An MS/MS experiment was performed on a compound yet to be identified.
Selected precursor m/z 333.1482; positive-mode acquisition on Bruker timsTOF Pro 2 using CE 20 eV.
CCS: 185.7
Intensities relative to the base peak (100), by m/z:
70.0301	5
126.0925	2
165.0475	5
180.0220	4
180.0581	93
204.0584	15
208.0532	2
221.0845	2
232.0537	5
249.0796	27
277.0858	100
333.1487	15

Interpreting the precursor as [M+H]+ gives M = 333.1482 - 1.0073, i.e. 332.1409 Da.
Taking C17H21ClN4O from the 59 candidates at 10 ppm (+1.6 ppm error, RDBE 9).
Assign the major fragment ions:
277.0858 C13H14ClN4O+, loss of butene (C4H8)
180.0581 C10H11ClN+, loss of C7H11N3O
180.0220 C9H7ClNO+, loss of C8H15N3
165.0475 C10H10Cl+, loss of C7H12N4O
70.0301 C3H4NO+, loss of C14H18ClN3
Fragment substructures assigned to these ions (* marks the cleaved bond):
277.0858 *n1cc(C(=O)N2CCC(c3ccc(Cl)cc3)C2)nn1
180.0581 *N1CCC(c2ccc(Cl)cc2)C1
165.0475 *CCC(C*)c1ccc(Cl)cc1
In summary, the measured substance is CC(C)(C)n1cc(C(=O)N2CCC(c3ccc(Cl)cc3)C2)nn1, of composition C17H21ClN4O.
